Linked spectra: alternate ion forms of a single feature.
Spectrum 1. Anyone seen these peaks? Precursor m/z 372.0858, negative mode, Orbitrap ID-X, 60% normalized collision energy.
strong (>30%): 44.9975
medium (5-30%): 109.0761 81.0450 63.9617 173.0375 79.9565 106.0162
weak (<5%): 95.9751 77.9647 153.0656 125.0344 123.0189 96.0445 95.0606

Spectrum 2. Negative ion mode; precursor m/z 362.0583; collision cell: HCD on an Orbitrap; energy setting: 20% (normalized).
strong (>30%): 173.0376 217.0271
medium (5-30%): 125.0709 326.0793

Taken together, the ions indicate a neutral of 327.0876 from 372.0858 as [M+HCOO]-, 327.0889 from 362.0583 as [M+Cl]-.
Question: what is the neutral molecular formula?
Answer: C13H17N3O5S
Question: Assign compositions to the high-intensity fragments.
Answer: from the [M+HCOO]- precursor, 173.0375 C6H9N2O2S-, 109.0761 C6H9N2-, 79.9565 O3S-, 63.9617 O2S-, 44.9975 CHO2-
Question: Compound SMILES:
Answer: CCN1C=C(C(=O)OCc2c(C)noc2C)C(C)=NS1(=O)=O
Question: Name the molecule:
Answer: (3,5-DIMETHYL-4-ISOXAZOLYL)METHYL 2-ETHYL-5-METHYL-2H-1,2,6-THIADIAZINE-4-CARBOXYLATE 1,1-DIOXIDE
